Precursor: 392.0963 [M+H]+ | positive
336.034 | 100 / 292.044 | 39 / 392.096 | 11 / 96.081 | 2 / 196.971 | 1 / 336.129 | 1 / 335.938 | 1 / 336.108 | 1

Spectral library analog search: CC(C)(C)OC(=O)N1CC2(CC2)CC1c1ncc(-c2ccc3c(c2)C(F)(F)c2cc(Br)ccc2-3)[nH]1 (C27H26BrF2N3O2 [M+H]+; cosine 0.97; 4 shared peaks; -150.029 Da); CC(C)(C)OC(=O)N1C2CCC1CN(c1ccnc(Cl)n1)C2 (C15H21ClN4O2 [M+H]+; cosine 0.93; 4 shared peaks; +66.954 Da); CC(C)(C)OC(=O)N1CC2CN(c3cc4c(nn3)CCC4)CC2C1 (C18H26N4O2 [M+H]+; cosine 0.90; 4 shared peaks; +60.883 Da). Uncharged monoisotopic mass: 391.0895. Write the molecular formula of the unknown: C18H22BrN3O2. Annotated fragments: 336.034 C14H15BrN3O2+; 292.044 C13H15BrN3+. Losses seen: C4H8 (butene) to 336.034; C5H8O2 (a Boc group, as isobutene + CO2) to 292.044. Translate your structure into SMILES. CC(C)(C)OC(=O)N1C2CCC(C2)C1c1nc2ccc(Br)cc2[nH]1. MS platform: Orbitrap ID-X. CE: 15% (normalized).
